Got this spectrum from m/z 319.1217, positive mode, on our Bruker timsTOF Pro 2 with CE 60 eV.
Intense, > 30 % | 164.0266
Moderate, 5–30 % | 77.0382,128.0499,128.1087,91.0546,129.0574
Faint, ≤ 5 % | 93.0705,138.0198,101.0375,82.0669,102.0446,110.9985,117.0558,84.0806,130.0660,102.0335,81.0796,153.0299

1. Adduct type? [M+H]+
2. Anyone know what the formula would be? C17H19ClN2O2
3. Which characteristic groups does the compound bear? amide; alcohol; benzene ring; indole; piperidine; pyrrolidine; aryl chloride
4. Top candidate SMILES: O=C(Cc1c[nH]c2ccc(Cl)cc12)N1C2CCC1CC(O)C2
5. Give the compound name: 2-(5-chloro-1H-indol-3-yl)-1-{3-hydroxy-8-azabicyclo[3.2.1]octan-8-yl}ethan-1-one
